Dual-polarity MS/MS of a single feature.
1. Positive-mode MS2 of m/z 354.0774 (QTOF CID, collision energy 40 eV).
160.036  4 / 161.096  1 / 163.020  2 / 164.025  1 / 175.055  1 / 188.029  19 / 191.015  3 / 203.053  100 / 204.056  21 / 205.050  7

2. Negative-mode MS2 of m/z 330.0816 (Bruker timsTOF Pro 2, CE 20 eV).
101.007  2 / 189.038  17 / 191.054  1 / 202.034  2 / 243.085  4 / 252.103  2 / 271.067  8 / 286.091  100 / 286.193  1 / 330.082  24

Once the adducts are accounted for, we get 331.0882 from 354.0774 as [M+Na]+; 331.0889 from 330.0816 as [M-H]-.
- Which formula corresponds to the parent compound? C17H17NO4S
- Fragment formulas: from the [M-H]- precursor, 286.091 C16H16NO2S-, 271.067 C15H13NO2S-, 189.038 C11H9OS-
- Inferred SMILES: COc1ccc(-c2ccc(CNC(=O)C3(C(=O)O)CC3)s2)cc1
- Molecule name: 1-({[5-(4-methoxyphenyl)thiophen-2-yl]methyl}carbamoyl)cyclopropane-1-carboxylic acid
